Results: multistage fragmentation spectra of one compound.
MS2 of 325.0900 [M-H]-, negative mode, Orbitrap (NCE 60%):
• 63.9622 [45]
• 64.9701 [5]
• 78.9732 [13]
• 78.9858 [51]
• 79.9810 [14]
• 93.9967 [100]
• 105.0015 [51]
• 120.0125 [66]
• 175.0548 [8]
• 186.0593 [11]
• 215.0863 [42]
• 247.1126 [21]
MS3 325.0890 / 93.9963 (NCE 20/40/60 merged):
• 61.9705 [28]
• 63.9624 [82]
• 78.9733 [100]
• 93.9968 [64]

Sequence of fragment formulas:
C11H21N2O5S2-, minus C10H17NO3S gives CH4NO2S-
formula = C11H22N2O5S2
smiles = COC1(CNS(=O)(=O)C2CC2)CCN(S(C)(=O)=O)CC1
